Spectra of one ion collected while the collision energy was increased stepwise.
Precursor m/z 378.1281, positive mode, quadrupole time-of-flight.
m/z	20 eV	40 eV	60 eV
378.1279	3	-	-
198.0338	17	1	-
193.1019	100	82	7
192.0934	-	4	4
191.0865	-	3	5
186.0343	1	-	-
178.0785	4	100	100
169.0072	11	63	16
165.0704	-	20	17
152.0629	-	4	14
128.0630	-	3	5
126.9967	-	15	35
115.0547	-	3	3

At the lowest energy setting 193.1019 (C15H13+) is the base peak; at the highest, 178.0785 (C14H10+) is.
Precursor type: [M+H]+. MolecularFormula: C21H19N3O2S. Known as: N-{4-[4-(naphthalen-1-yl)-1,2,3,6-tetrahydropyridine-1-carbonyl]-1,3-thiazol-2-yl}acetamide. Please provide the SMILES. CC(=O)Nc1nc(C(=O)N2CC=C(c3cccc4ccccc34)CC2)cs1.
